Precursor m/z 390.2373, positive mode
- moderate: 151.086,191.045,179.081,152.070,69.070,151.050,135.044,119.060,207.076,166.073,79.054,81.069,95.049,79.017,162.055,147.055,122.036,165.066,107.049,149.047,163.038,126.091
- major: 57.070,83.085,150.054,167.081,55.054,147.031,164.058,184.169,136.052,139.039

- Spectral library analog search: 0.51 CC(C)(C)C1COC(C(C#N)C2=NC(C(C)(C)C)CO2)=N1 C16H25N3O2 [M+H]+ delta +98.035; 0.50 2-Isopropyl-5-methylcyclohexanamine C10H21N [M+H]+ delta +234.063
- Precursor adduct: [M+H]+
- Possible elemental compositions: C20H34F2NO2P (+1.3 ppm), C21H31N3O4 (-3.7 ppm), C17H35N5OS2 (+4.4 ppm); 22 CHNOPSFCl formulas within 5 ppm
- Neutral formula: C21H31N3O4
- How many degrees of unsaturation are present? 8
- Functional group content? amide; methoxy; benzene ring
- Annotated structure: COc1cc(C=NNC(=O)C2CCC(C(C)(C)C)CC2)ccc1OCC(N)=O
- Instrument: Orbitrap ID-X
- Which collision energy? 60% (normalized)
